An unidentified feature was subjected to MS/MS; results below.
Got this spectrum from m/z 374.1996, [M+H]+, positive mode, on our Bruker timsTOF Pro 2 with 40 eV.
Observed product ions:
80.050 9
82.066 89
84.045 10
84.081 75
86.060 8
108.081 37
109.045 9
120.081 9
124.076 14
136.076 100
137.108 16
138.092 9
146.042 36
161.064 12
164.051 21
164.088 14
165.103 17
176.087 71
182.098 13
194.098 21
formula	C19H24FN5O2
smiles	Cc1c(C(=O)N2CCOC(c3ccccc3F)C2)nnn1C1CCNCC1
